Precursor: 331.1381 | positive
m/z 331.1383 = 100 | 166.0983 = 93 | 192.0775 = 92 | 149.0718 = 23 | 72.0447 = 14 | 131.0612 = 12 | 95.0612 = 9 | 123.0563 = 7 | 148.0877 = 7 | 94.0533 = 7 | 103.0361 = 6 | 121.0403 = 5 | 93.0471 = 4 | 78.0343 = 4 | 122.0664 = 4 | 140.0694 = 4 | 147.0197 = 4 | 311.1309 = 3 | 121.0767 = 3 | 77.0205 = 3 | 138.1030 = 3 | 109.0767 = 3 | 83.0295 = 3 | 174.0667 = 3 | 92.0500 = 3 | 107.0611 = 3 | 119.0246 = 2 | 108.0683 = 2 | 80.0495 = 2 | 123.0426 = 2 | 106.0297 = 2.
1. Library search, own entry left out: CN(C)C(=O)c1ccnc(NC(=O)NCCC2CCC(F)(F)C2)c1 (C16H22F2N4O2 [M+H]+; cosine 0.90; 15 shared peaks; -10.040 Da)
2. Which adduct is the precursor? [M+H]+
3. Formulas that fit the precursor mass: C14H17F3N4O2 (+1.4 ppm), C15H22O8 (-2.0 ppm), C12H14N10O2 (+2.1 ppm), C9H18ClF3N8 (+4.0 ppm); 58 CHNOPSFCl formulas within 10 ppm
4. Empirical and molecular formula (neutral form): C14H17F3N4O2
5. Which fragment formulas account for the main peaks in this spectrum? 192.0775 C9H10N3O2+, 103.0361 C5H5F2+, 72.0447 C3H6NO+
6. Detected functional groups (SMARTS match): amide; urea; pyridine; trifluoromethyl
7. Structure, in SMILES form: CN(C)C(=O)c1ccnc(NC(=O)NCC2CC2C(F)(F)F)c1
8. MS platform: Bruker timsTOF Pro 2
9. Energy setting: 20/40/60 eV combined
10. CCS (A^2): 181.5
